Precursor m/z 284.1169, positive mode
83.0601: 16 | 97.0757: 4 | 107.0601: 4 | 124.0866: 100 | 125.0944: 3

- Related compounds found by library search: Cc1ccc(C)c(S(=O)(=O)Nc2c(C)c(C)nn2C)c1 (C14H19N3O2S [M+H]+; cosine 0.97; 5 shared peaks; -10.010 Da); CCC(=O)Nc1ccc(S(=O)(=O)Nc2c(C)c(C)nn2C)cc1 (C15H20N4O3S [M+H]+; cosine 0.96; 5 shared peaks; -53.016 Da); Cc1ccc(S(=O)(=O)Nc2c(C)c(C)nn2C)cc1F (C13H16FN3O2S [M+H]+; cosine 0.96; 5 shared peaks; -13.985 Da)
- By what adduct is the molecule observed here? [M+H]+
- Anyone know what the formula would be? C11H17N5O2S
- Present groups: sulfonamide, pyrazole
- Suggested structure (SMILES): CCn1cc(S(=O)(=O)Nc2c(C)c(C)nn2C)cn1
- Instrument: Orbitrap ID-X
- CE: NCE 60
